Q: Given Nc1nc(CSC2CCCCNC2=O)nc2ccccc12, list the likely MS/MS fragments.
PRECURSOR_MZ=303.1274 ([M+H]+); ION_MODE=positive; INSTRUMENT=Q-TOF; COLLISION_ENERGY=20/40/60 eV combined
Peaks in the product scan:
mz,intensity,formula
129.046,34,C8H5N2+
143.061,6,C9H7N2+
160.088,19,C9H10N3+
173.018,5,C9H5N2S+
190.045,100,C9H8N3S+
303.129,54,C15H19N4OS+
Ion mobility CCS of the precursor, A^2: 167.1
